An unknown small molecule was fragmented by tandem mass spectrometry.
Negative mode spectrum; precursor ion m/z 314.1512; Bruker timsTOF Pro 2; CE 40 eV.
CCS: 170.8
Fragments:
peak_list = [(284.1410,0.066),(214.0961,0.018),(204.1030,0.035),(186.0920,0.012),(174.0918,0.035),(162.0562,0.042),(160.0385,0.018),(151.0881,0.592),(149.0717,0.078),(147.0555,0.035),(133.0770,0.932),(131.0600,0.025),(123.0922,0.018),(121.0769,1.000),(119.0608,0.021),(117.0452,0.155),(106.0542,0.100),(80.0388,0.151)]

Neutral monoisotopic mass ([M-H]-): 314.1512 + 1.0073 = 315.1585 Da
Mass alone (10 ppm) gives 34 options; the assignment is C17H21N3O3, error +0.6 ppm, RDBE 9.
Sub-formulas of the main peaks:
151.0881 C8H11N2O-, loss of C9H9NO2
149.0717 C8H9N2O-, loss of C9H11NO2
133.0770 C8H9N2-, loss of C9H11NO3
121.0769 C7H9N2-, loss of C10H11NO3
117.0452 C7H5N2-, loss of C10H15NO3
106.0542 C6H6N2-, loss of C11H14NO3
80.0388 C4H4N2-, loss of C13H16NO3
Parts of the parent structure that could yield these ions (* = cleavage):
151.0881 *C1CCCOC1c1ncc[nH]1
149.0717 *C1CCCOC1c1ncc[nH]1
80.0388 *C(*)c1ncc[nH]1
Formula C17H21N3O3 - structure O=C(NCc1cccc(CO)c1)C1CCCOC1c1ncc[nH]1.
